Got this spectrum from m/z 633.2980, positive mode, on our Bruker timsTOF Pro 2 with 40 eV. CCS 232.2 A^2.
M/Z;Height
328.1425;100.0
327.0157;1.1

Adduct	[2M+Na]+
Neutral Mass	305.1540
Formula	C16H20FN3O2
